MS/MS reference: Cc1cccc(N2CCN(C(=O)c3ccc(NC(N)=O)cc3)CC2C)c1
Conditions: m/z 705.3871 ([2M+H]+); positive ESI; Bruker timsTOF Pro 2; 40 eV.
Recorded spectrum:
146.023: 4 "C8H4NO2+"; 163.049: 100 "C8H7N2O2+"; 163.052: 20; 191.155: 13 "C12H19N2+"; 206.091: 3 "C10H12N3O2+"; 353.196: 98 "C20H25N4O2+"
